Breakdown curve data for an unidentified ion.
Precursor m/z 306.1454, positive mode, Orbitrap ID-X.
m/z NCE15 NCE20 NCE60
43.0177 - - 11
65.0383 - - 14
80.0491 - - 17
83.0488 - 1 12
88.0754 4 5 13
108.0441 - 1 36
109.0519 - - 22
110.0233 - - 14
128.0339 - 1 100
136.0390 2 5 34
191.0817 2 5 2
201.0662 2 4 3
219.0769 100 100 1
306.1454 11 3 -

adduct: [M+H]+
fragments: 219.0769 C11H11N2O3+, 136.0390 C7H6NO2+, 110.0233 C5H4NO2+, 109.0519 C6H7NO+, 108.0441 C6H6NO+, 88.0754 C4H10NO+, 83.0488 C5H7O+, 80.0491 C5H6N+
formula: C15H19N3O4
smiles: Cc1cc(C(=O)NCC(c2ccco2)N2CCOCC2)no1
